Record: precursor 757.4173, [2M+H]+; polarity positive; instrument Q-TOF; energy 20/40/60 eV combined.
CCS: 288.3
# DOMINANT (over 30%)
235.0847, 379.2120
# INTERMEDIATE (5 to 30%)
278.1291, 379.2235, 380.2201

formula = C22H26N4O2
smiles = Cc1cccc(-n2cnc3cc(C(=O)N4CCN(CCO)C(C)C4)ccc32)c1
